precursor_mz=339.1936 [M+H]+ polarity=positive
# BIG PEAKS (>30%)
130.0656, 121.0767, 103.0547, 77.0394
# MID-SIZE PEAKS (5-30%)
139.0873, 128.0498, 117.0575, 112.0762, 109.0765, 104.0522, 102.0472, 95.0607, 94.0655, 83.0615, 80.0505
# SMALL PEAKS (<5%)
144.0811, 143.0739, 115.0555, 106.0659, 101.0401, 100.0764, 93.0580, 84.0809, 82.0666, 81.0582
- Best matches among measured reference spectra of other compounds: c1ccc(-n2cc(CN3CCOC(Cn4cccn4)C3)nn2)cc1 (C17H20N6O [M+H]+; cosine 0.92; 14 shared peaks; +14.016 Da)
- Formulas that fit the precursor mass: C17H26F4O2 (-1.7 ppm), C18H22N6O (+2.4 ppm), C10H23F5N6O (+2.9 ppm); 35 CHNOPSFCl formulas within 10 ppm
- What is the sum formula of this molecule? C18H22N6O
- Determine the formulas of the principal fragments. 121.0767 C7H9N2+; 95.0607 C5H7N2+; 77.0394 C6H5+
- What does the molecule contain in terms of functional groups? tertiary amine; benzene ring; morpholine; pyrazole
- Any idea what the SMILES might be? Cc1cnn(CC2CN(Cc3cn(-c4ccccc4)nn3)CCO2)c1
- Instrument: Bruker timsTOF Pro 2
- CE: 60 eV
- CCS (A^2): 182.5
